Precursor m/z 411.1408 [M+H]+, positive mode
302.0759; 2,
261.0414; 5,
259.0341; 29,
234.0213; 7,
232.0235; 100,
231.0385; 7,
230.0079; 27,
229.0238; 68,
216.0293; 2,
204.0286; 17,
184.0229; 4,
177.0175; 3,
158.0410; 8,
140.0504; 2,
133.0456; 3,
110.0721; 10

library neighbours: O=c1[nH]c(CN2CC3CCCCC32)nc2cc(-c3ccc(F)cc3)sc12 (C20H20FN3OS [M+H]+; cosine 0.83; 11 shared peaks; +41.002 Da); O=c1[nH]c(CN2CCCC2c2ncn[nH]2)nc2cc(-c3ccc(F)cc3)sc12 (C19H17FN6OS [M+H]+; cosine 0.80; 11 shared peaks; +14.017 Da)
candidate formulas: C15H30F3O3PS2 (+2.2 ppm), C20H19FN6OS (+2.5 ppm), C21H27ClO4S (+4.1 ppm), C23H18N6S (+5.3 ppm), C16H22N6O5S (-9.1 ppm); 196 CHNOPSFCl formulas within 10 ppm
formula: C20H19FN6OS
fragments: 259.0341 C13H8FN2OS+; 231.0385 C12H8FN2S+; 230.0079 C12H5FNOS+; 229.0238 C12H6FN2S+
groups: tertiary amine, benzene ring, thiophene, pyrimidine, aryl fluoride
smiles: CN(Cc1nc2cc(-c3ccc(F)cc3)sc2c(=O)[nH]1)Cc1nnc2n1CCC2
instrument: Bruker timsTOF Pro 2
collision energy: 60 eV
ccs: 200.4
